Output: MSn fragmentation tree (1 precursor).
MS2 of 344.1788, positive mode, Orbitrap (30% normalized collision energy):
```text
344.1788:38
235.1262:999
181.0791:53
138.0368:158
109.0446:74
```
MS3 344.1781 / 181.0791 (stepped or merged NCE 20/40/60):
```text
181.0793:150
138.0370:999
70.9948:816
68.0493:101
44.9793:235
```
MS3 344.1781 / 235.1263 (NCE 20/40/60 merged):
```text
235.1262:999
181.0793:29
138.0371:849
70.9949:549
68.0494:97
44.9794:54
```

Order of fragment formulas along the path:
C19H26N3OS+, minus C10H13NO gives C9H13N2S+
C19H26N3OS+, minus C6H7NO gives C13H19N2S+
What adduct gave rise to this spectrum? [M+H]+. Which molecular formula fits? C19H25N3OS. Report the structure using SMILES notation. Cc1cccc(OCC2CCCN(Cc3csc(C4CC4)n3)C2)n1.
